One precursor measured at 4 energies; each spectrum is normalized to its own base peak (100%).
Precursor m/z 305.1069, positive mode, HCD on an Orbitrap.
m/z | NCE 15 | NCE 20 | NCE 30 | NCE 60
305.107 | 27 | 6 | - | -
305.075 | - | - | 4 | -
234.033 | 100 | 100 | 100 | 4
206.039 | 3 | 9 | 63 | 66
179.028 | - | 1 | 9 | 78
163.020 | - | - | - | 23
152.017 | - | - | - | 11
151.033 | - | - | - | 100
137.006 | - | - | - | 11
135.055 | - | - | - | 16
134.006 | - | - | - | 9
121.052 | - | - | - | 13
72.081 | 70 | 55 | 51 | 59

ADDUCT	[M+H]+
FRAGMENTS	234.033 C10H8N3O2S+; 206.039 C9H8N3OS+; 121.052 C7H7NO+; 72.081 C4H10N+
FORMULA	C14H16N4O2S
SMILES	Cc1ccc(C(c2sc3ncnn3c2O)N2CCCC2)o1
